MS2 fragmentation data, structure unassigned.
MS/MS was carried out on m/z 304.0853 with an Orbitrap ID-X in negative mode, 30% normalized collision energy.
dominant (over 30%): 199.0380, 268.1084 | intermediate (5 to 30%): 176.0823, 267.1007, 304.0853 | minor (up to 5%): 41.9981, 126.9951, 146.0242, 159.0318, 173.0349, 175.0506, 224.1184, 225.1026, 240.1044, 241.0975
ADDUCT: [M-H]-
NEUTRAL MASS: 305.0931
PRECURSOR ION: C15H15ClN3O2-
NEUTRAL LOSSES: ClH (hydrogen chloride) to 268.1084
FORMULA: C15H16ClN3O2
RDBE: 9
SMILES: O=C(Nc1cc(C2CCCC2)[nH]n1)c1cc(O)ccc1Cl
